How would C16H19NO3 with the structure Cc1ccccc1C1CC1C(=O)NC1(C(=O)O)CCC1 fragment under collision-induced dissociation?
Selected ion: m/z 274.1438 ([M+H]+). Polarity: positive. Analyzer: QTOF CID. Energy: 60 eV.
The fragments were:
89.039 2 C7H5+
91.055 22 C7H7+
105.070 2 C8H9+
115.055 100 C9H7+
116.062 43 C9H8+
128.062 5 C10H8+
129.070 6 C10H9+
131.086 5 C10H11+
141.070 14 C11H9+
144.058 57 C10H8O+
